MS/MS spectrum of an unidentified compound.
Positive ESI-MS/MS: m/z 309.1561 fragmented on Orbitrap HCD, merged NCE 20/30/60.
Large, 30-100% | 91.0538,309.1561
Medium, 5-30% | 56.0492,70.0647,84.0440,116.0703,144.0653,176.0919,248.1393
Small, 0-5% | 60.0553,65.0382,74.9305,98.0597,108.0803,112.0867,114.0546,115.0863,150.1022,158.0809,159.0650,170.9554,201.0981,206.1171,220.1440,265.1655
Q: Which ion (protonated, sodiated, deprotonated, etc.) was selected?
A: [M+H]+
Q: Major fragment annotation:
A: 248.1393 C13H18N3O2+; 176.0919 C7H14NO4+; 144.0653 C6H10NO3+; 116.0703 C5H10NO2+; 91.0538 C7H7+; 84.0440 C4H6NO+; 70.0647 C4H8N+; 56.0492 C3H6N+
Q: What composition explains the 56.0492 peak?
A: C3H6N+
Q: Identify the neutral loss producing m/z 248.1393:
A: CH3NO2
Q: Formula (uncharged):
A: C14H20N4O4
Q: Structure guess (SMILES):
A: NC(N)=NCCCC(NC(=O)OCc1ccccc1)C(=O)O
